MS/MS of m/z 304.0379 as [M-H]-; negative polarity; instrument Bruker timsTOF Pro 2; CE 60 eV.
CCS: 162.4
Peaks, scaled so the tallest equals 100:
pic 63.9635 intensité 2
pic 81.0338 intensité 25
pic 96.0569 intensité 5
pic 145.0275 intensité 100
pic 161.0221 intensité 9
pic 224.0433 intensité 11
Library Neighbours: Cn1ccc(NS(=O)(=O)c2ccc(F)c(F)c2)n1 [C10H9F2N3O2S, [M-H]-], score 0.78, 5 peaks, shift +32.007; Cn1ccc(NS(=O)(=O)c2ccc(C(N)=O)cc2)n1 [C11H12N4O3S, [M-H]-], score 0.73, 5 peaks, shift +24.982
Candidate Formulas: C9H4F5N7 (+1.1 ppm), C11H10F3N3O2S (+1.9 ppm), C10H8N7O3P (+8.4 ppm); 64 CHNOPSFCl formulas within 10 ppm
Formula: C11H10F3N3O2S
Fragments: 145.0275 C7H4F3-, 96.0569 C4H6N3-
Groups: sulfonamide; benzene ring; pyrazole; trifluoromethyl
Smiles: Cn1ccc(NS(=O)(=O)c2ccc(C(F)(F)F)cc2)n1
